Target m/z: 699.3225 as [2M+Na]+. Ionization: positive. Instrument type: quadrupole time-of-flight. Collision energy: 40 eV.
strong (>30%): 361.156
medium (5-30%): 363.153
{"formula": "C17H26N2O3S", "rdbe": "6"}
